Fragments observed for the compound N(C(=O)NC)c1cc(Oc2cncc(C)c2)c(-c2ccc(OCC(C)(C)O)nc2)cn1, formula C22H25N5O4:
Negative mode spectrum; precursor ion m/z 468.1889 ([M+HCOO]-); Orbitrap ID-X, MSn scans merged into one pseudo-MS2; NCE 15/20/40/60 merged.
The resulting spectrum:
44.9977 4
65.9983 4
133.0406 4
200.0460 7
292.0955 100
365.1602 44
422.1819 100
